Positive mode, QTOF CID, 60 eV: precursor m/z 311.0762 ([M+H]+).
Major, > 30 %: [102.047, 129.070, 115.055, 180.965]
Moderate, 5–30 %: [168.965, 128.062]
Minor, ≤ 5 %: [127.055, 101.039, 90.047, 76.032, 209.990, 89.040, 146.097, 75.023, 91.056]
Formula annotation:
C14H19BrN2O
Main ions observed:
180.965 C8H6Br+, 168.965 C7H6Br+, 129.070 C10H9+, 128.062 C10H8+, 115.055 C9H7+
Structural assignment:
CC(N)C(=O)N(C)CC1(c2ccc(Br)cc2)CC1
